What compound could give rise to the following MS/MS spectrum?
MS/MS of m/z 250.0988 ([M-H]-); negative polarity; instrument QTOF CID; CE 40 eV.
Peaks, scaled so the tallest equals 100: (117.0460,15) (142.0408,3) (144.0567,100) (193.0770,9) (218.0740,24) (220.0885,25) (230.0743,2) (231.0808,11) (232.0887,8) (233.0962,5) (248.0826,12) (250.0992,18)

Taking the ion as [M-H]-, the neutral mass is 250.0988 + 1.0073 = 251.1061 Da.
11 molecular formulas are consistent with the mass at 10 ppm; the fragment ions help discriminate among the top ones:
C15H13N3O +0.9 ppm, 99%
C7H14F5N3O +1.5 ppm, 81%
C7H17N5O3S +3.4 ppm, 81%
Result: C15H13N3O explains the most MS/MS signal at +0.9 ppm, RDBE 11.
Fragment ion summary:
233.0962 C15H11N3-, loss of HO
232.0887 C15H10N3-, loss of water (H2O)
220.0885 C14H10N3-, loss of formaldehyde (CH2O)
218.0740 C14H8N3-, loss of CH4O
144.0567 C8H6N3-, loss of C7H6O
Which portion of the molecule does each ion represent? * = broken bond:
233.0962 *Cc1cccc(Nc2ncnc3ccccc23)c1
232.0887 *Cc1cccc(Nc2ncnc3ccccc23)c1
220.0885 *c1cccc(Nc2ncnc3ccccc23)c1
218.0740 *c1cccc(Nc2ncnc3ccccc23)c1
The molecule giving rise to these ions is OCc1cccc(Nc2ncnc3ccccc23)c1 (C15H13N3O).
